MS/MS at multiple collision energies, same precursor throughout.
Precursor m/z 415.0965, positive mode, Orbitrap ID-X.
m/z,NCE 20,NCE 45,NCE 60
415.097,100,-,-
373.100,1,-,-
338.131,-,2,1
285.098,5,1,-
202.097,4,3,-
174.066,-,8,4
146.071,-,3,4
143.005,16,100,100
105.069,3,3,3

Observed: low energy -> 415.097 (C20H17ClFN4O3+) base peak; high energy -> 143.005 (C7H5ClF+) base peak.
Question: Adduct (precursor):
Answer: [M+H]+
Question: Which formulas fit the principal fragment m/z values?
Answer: 143.005 C7H5ClF+
Question: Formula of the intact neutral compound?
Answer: C20H16ClFN4O3
Question: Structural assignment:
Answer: CCOc1ccc(-n2ccn3c(=O)n(Cc4c(F)cccc4Cl)nc3c2=O)cc1
